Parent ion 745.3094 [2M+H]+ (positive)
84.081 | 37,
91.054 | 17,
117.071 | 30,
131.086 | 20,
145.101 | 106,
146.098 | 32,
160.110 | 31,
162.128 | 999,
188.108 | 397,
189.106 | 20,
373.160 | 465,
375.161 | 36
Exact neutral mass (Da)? 372.1508. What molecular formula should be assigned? C20H24N2O3S. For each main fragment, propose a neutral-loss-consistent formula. 188.108 C12H14NO+, 162.128 C11H16N+, 146.098 C10H12N+, 145.101 C11H13+, 84.081 C5H10N+. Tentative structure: c1cccc(C2CCN(C(=O)NCc3ccc(S(C)(=O)=O)cc3)CC2)c1. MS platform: Bruker timsTOF Pro 2. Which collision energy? 60 eV. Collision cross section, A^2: 272.7.
